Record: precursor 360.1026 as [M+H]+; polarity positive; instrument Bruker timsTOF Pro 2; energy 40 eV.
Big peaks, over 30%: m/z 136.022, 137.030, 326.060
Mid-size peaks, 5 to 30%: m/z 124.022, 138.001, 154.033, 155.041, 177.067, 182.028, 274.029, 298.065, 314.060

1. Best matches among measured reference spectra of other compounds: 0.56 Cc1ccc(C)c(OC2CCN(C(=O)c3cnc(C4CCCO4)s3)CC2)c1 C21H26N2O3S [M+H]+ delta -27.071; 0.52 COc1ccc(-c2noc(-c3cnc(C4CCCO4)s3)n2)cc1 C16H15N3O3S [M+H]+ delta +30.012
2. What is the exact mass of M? 359.0940
3. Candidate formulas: C15H14FN7OS (-3.2 ppm), C17H17N3O4S (+3.7 ppm), C14H21ClF3NO2S (+5.5 ppm), C14H15F2N3O6 (+6.8 ppm); 102 CHNOPSFCl formulas within 10 ppm
4. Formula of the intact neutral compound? C17H17N3O4S
5. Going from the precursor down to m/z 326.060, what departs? CH6O
6. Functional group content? methoxy, benzene ring, thiazole
7. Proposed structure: COc1ccc(-c2noc(-c3cnc(C4CCCO4)s3)n2)cc1OC
